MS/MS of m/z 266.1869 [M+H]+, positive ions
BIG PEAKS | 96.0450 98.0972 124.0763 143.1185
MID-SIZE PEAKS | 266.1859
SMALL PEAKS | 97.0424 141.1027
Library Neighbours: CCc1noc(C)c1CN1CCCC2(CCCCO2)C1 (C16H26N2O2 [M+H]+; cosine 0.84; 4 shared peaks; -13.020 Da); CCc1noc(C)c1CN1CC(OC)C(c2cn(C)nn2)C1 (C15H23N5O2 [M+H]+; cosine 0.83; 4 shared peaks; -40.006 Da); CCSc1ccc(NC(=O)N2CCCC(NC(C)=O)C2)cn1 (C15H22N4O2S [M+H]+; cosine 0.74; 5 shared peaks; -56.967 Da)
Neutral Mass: 265.1790
Formula: C14H23N3O2
Smiles: CCc1noc(C)c1CN1CCCCC1(C)C(N)=O
Instrument: Bruker timsTOF Pro 2
Collision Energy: 20 eV
Ccs: 162.9
